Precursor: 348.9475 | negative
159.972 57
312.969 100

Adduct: [M+Cl]-
Neutral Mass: 313.9780
Formula: C13H9Cl3N2O
Fragments: 312.969 C13H8Cl3N2O-; 159.972 C6H4Cl2N-
Instrument: Orbitrap ID-X
Collision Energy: NCE 15
